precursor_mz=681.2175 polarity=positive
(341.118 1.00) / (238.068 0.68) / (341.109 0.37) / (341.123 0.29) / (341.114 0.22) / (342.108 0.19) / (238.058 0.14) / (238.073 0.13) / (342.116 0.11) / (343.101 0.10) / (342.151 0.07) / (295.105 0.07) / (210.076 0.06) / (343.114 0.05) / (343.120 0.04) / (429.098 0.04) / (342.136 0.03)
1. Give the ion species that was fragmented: [2M+H]+
2. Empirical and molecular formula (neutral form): C16H18F2N2O2S
3. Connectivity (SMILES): O=C(C1CCCN1C(=O)c1cc(F)ccc1F)N1CCSCC1
4. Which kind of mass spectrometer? Bruker timsTOF Pro 2
5. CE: 20 eV
6. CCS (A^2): 241.3
